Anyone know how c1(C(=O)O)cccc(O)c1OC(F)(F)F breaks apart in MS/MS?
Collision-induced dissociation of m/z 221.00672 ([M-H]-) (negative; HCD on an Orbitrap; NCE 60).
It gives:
#peak_mz,height
41.00285,0.02
65.00275,0.13
84.99008,1.00
91.01839,0.38
